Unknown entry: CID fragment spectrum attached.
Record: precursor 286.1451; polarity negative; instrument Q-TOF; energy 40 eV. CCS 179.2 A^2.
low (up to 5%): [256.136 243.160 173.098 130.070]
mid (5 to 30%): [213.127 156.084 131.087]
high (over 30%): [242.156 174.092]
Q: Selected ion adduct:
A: [M-H]-
Q: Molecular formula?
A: C17H21NO3
Q: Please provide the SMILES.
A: CC1(C(=O)O)CCN(C(=O)c2ccc3c(c2)CCCC3)C1
